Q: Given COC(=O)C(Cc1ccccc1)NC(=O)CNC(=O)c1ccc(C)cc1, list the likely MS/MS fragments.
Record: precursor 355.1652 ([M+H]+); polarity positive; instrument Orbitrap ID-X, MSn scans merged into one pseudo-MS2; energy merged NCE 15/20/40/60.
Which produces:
77.038 18
91.054 15
95.049 9
103.054 47
119.049 39
120.081 100
176.071 12
180.102 54
